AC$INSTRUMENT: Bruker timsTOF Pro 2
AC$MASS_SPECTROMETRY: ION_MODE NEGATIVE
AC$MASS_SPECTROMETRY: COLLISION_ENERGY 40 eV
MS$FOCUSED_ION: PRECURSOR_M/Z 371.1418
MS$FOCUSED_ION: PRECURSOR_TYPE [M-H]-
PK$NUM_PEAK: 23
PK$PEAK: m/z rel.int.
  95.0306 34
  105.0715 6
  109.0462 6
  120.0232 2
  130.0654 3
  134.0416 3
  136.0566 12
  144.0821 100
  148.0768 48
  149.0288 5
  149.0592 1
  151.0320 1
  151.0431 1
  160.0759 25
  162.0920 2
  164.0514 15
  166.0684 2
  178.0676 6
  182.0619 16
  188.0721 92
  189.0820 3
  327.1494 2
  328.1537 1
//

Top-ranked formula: C20H21FN2O4
SMILES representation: Cc1cc(C(=O)NCC(=O)N(CC(=O)O)Cc2ccc(F)cc2)ccc1C
